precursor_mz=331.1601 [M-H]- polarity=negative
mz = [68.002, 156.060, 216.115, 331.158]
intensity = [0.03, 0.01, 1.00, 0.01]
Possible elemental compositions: C17H24N4OS (+0.9 ppm), C15H26FN2O3P (+2.6 ppm), C12H24F4N4S (+4.8 ppm), C13H26F2O7 (+8.2 ppm), C14H25ClF4N2 (+9.4 ppm); 35 CHNOPSFCl formulas within 10 ppm. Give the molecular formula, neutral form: C17H24N4OS. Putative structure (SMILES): Cc1cccc(CN(C)CC(=O)Nc2nnc(CC(C)C)s2)c1. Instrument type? Bruker timsTOF Pro 2. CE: 40 eV. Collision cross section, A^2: 192.2.
